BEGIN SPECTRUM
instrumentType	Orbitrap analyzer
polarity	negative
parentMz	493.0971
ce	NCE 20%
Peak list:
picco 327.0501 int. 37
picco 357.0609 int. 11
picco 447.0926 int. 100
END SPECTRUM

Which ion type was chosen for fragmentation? [M+HCOO]-
neutral_monoisotopic_mass: 448.1006
Calculated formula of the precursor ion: C22H21O13-
Fragment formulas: 447.0926 C21H19O11-; 357.0609 C18H13O8-; 327.0501 C17H11O7-
Q: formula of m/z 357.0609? C18H13O8-
What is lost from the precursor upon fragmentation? CH2O2 (formic acid from the adduct) to 447.0926
What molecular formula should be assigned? C21H20O11
What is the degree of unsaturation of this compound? 12
Class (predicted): Flavonoid glycosides
What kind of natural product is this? Shikimates and Phenylpropanoids / Flavonoids
Which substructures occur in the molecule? phenol, alcohol, benzene ring
Enter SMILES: O=c1cc(-c2ccc(O)c(O)c2)oc2c(C3OC(CO)C(O)C(O)C3O)c(O)cc(O)c12
Which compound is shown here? Orientin
